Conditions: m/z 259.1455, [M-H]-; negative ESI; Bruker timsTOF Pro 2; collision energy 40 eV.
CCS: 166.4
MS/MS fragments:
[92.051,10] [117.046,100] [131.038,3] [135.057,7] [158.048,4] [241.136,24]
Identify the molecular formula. C15H20N2O2. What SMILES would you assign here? NC(=O)c1ccccc1NC(=O)CCC1CCCC1.
